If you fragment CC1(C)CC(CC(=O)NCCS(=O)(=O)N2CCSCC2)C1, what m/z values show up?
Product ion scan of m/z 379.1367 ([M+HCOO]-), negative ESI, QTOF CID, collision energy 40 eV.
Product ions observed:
Intense, >30%: [166.000 [C4H8NO2S2-],273.127 [C12H21N2O3S-]]
Moderate, 5-30%: [105.997 [C2H4NO2S-],120.012 [C3H6NO2S-],140.108 [C8H14NO-],149.039,166.123 [C10H16NO-],232.101 [C10H18NO3S-]]
Faint, <5%: [102.038 [C4H8NS-]]
CCS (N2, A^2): 190.7
